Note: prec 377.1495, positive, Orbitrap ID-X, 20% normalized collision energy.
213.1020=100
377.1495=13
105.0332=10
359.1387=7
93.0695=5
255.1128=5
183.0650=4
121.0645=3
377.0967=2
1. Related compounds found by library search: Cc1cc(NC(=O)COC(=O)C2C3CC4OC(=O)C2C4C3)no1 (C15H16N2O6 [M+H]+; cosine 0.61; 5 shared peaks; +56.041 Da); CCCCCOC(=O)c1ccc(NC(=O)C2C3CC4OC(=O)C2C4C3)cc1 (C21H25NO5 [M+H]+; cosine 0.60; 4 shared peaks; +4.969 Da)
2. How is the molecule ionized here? [M+H]+
3. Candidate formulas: C22H20N2O4 (-0.2 ppm), C22H26ClFS (-1.5 ppm), C16H25ClF4O3 (-1.6 ppm), C13H19F3N8S (+4.5 ppm), C15H31ClFO3PS (+4.8 ppm); 56 CHNOPSFCl formulas within 5 ppm
4. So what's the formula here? C22H20N2O4
5. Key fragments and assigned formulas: 359.1387 C22H19N2O3+, 255.1128 C15H15N2O2+, 213.1020 C13H13N2O+, 105.0332 C7H5O+, 93.0695 C7H9+
6. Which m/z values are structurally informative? 105.0332 = benzoyl
7. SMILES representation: O=C(Nc1cccc(NC(=O)C2C3CC4OC(=O)C2C4C3)c1)c1ccccc1
